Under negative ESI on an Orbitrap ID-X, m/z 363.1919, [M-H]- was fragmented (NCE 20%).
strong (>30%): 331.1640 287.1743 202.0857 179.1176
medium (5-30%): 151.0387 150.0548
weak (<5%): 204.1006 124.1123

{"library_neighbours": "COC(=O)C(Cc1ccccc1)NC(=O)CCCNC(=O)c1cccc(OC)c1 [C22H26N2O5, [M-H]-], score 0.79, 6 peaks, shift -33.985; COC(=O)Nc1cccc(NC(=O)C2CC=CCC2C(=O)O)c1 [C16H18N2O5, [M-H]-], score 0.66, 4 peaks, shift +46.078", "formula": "C19H28N2O5", "fragments": "331.1640 C18H23N2O4-; 287.1743 C17H23N2O2-; 202.0857 C12H12NO2-; 179.1176 C10H15N2O-; 150.0548 C8H8NO2-", "neutral_losses": "CH4O (methanol) to 331.1640", "smiles": "COC(=O)C(CC(C)C)NC(=O)CCCNC(=O)c1ccc(OC)cc1"}
